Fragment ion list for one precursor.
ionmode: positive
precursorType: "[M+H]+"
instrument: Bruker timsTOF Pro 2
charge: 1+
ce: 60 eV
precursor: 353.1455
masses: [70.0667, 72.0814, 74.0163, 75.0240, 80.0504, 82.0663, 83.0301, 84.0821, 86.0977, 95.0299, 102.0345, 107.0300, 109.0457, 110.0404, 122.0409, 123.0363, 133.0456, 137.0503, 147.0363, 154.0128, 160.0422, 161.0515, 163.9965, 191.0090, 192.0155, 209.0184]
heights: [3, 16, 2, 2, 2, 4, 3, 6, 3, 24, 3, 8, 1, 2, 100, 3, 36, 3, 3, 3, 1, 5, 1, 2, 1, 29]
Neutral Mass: 352.1369
Formula: C16H21FN4O2S
Smiles: CN(C)CCN(C1CC1)S(=O)(=O)c1cnn(-c2ccccc2F)c1
Name: N-cyclopropyl-N-[2-(dimethylamino)ethyl]-1-(2-fluorophenyl)-1H-pyrazole-4-sulfonamide
